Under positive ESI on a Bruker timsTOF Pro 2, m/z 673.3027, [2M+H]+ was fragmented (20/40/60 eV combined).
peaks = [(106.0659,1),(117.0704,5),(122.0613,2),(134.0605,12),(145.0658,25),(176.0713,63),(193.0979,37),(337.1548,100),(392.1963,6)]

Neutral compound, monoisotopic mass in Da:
336.1474
Best-fit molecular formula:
C20H20N2O3
Give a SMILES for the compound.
c1cccc2oc(CCNC(=O)c3ccc(CNC(C)=O)cc3)cc12
